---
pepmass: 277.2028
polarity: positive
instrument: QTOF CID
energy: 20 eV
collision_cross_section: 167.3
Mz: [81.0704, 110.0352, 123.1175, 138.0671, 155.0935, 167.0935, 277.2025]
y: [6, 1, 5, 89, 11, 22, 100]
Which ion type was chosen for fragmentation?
[M+H]+
Formula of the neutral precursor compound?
C15H24N4O
What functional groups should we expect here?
amide; pyrrolidine
Top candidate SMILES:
CCn1nc(C)c(C(=O)N2CCCC2C2CCCC2)n1
Name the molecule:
4-(2-cyclopentylpyrrolidine-1-carbonyl)-2-ethyl-5-methyl-2H-1,2,3-triazole
